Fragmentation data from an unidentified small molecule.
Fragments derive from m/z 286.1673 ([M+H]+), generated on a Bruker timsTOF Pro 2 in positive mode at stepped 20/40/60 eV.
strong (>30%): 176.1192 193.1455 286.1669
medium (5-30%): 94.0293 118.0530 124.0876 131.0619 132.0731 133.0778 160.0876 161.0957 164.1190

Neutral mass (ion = [M+H]+): 286.1673 - 1.0073 = 285.1600 Da.
For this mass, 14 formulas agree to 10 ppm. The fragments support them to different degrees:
C12H20FN5O2 -0.3 ppm, 94%
C13H24N3O2P -2.1 ppm, 91%
C7H21ClFN9 +2.7 ppm, 83%
C15H19N5O +3.7 ppm, 96%
C12H23N5OS -8.1 ppm, 95%
Best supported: C15H19N5O, mass error +3.7 ppm, RDBE 9.
Working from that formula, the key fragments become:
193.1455 C10H17N4+, loss of C5H3NO
176.1192 C10H14N3+, loss of C5H6N2O
164.1190 C9H14N3+, loss of C6H6N2O
133.0778 C8H9N2+, loss of C7H11N3O
94.0293 C5H4NO+, loss of C10H16N4
Bond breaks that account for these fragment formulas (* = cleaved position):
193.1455 *N1CCCC1c1ccc(N(C)C)nn1
176.1192 *CCCC(*)c1ccc(N(C)C)nn1
164.1190 *CCC(*)c1ccc(N(C)C)nn1
94.0293 *C(=O)c1cc[nH]c1
Output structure CN(C)c1ccc(C2CCCN2C(=O)c2cc[nH]c2)nn1, formula C15H19N5O.
